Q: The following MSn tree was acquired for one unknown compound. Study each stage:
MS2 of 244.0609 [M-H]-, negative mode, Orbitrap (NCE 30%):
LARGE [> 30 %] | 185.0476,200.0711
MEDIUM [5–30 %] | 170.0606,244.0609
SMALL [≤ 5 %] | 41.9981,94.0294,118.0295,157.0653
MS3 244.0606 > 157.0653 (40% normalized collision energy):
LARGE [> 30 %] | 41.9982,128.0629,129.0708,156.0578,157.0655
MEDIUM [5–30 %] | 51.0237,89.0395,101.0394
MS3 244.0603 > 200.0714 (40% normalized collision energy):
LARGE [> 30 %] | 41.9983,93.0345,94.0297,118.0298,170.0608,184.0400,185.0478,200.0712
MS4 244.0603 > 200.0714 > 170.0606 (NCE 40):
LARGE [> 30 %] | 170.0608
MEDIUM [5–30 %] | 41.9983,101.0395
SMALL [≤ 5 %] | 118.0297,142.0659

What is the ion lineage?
C13H10NO4- -(CO2)-> C12H10NO2- -(CH2O)-> C11H8NO-
{"formula": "C13H11NO4", "smiles": "COc1ccccc1-c1ccc(C(=O)O)c(=O)[nH]1", "name": "6-(2-methoxyphenyl)-2-oxo-1,2-dihydropyridine-3-carboxylic acid"}
